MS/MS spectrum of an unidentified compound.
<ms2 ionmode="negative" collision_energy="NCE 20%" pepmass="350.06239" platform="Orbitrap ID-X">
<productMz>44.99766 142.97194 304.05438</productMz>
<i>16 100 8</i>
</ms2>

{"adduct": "[M+HCOO]-", "formula": "C16H16ClNOS", "smiles": "Cc1ccc(NC(=O)CCSc2ccc(Cl)cc2)cc1", "name": "3-[(4-chlorophenyl)sulfanyl]-N-(4-methylphenyl)propanamide"}
